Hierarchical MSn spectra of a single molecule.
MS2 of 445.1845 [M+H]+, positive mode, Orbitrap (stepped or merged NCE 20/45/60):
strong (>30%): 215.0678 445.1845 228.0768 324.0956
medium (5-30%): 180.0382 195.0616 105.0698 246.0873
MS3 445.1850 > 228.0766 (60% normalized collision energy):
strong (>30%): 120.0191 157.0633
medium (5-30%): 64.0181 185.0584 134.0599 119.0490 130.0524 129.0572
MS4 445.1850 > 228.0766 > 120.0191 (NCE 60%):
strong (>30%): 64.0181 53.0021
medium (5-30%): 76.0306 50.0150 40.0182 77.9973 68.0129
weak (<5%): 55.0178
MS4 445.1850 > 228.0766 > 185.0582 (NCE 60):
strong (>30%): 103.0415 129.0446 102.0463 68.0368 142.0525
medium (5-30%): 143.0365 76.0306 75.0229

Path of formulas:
C23H24F3N4O2+ -(C11H14F3N)-> C12H10N3O2+ -(C7H8O)-> C5H2N3O+
Question: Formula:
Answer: C23H23F3N4O2
Question: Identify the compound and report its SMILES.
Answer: FC(F)(F)C1CC(c2ccc(OC)cc2)Nc2c(C(=O)NCCc3ccccc3)cnn21
